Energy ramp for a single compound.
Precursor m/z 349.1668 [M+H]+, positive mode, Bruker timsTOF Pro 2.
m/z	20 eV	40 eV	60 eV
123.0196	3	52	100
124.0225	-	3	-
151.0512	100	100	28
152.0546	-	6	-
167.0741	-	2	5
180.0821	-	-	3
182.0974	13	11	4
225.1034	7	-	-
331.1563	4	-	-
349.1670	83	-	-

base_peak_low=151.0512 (C7H7N2O2+); base_peak_high=123.0196 (C5H3N2O2+)
fragments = 182.0974 C13H12N+; 151.0512 C7H7N2O2+; 123.0196 C5H3N2O2+
formula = C20H20N4O2
smiles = O=C(NC(Cc1ccccc1)c1ccccn1)c1cnn2c1OCCC2
